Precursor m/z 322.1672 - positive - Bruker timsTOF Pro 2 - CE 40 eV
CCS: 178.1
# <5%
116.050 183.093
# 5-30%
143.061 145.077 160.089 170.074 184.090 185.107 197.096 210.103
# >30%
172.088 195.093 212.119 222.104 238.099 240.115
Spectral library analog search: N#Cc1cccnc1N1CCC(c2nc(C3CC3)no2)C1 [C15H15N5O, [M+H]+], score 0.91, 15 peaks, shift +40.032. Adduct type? [M+H]+. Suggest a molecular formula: C18H19N5O. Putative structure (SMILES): N#Cc1cc2c(nc1N1CCC(c3nc(C4CC4)no3)C1)CCC2.
